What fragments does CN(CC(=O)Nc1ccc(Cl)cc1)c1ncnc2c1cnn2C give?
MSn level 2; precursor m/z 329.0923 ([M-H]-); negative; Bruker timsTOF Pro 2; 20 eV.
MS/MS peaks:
	126.0113 | 32
	133.0517 | 26
	162.0781 | 20
	174.0793 | 30
	176.0941 | 110
	187.0502 | 360
	202.0735 | 999
	329.0932 | 595
